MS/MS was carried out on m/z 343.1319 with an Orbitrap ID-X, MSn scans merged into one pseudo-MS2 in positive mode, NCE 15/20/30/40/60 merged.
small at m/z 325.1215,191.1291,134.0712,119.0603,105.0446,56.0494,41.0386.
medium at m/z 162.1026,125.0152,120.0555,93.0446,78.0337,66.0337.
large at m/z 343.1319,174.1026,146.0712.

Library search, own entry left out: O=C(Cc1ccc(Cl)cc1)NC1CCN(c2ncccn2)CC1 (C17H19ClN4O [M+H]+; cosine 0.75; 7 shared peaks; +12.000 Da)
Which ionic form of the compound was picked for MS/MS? [M+H]+
Formula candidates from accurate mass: C18H19ClN4O (-0.3 ppm), C9H20F5N4O2P (+0.6 ppm), C8H17ClF2N10O (+0.8 ppm), C16H15FN6O2 (+1.7 ppm), C23H18O3 (-2.8 ppm); 36 CHNOPSFCl formulas within 5 ppm
Molecular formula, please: C18H19ClN4O
Formula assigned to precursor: C18H20ClN4O+
Annotate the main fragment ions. 174.1026 C10H12N3+; 162.1026 C9H12N3+; 146.0712 C8H8N3+; 120.0555 C6H6N3+; 66.0337 C4H4N+
SMILES: CCn1c(CCNC(=O)Cc2ccc(Cl)cc2)nc2cccnc21
Common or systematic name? 2-(4-CHLOROPHENYL)-N-(2-{3-ETHYL-3H-IMIDAZO[4,5-B]PYRIDIN-2-YL}ETHYL)ACETAMIDE
